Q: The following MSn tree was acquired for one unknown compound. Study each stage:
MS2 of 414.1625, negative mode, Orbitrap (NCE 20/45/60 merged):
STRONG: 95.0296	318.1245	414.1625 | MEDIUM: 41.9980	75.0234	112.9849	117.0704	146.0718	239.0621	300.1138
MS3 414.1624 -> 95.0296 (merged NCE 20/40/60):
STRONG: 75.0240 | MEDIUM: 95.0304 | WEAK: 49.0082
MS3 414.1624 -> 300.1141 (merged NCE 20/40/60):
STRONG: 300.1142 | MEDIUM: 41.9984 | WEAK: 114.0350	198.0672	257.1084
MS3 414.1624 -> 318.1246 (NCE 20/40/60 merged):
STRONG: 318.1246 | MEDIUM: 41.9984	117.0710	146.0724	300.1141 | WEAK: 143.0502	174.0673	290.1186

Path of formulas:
C25H21FN3O2- -(C19H17N3O2)-> C6H4F-
C25H21FN3O2- -(C6H7FO)-> C19H14N3O-
C25H21FN3O2- -(C6H5F)-> C19H16N3O2-
Which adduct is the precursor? [M-H]-. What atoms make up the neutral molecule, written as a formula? C25H22FN3O2. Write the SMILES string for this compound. CC(=NNC(=O)C1CC1c1ccccc1)c1cccc(NC(=O)c2ccccc2F)c1.
